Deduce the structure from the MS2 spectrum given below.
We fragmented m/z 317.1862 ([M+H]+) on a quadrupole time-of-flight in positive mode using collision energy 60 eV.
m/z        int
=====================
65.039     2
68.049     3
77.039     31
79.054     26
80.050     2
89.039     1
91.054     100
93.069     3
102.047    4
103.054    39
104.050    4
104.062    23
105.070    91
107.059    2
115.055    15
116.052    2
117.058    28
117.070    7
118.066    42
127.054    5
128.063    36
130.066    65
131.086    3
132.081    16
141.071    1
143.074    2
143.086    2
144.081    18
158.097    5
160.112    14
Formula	C18H24N2O3
Groups	amide, carbamate, benzene ring
Smiles	C1COC(=O)N(C(Cc2ccccc2)C(=O)NCC2CCC2)C1
Name	N-(cyclobutylmethyl)-2-(2-oxo-1,3-oxazinan-3-yl)-3-phenylpropanamide
